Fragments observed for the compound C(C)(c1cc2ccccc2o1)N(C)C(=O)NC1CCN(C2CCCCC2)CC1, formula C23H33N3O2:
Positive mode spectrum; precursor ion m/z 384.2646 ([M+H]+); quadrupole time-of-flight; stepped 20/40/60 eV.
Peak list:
115.0552 / 7 "C9H7+"
117.0710 / 11 "C9H9+"
127.0875 / 5 "C6H11N2O+"
145.0658 / 50 "C10H9O+"
166.1600 / 7 "C11H20N+"
209.1658 / 26 "C12H21N2O+"
384.2669 / 100 "C23H34N3O2+"
